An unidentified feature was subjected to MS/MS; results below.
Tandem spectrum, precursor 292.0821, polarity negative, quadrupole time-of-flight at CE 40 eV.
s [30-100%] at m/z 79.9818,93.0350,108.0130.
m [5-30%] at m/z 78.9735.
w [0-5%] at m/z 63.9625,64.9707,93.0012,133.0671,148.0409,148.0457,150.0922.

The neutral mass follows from [M-H]- as 292.0821 + 1.0073 = 293.0894 Da.
Formula: C12H17F2NO3S, -1.2 ppm, RDBE 4 (one of 37 candidates at 10 ppm).
How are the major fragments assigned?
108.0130 C2H6NO2S-, loss of C10H10F2O
93.0350 C6H5O-, loss of C6H11F2NO2S
93.0012 C2H5O2S-, loss of C10H11F2NO
79.9818 H2NO2S-, loss of C12H14F2O
78.9735 HNO2S-, loss of C12H15F2O
Each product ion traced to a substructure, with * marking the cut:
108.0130 *NS(=O)(=O)CC
93.0350 *Oc1ccccc1*
93.0012 *S(=O)(=O)CC
79.9818 *NS(*)(=O)=O
Confirmed: CCC(NS(=O)(=O)CC)c1ccccc1OC(F)F (C12H17F2NO3S).
Without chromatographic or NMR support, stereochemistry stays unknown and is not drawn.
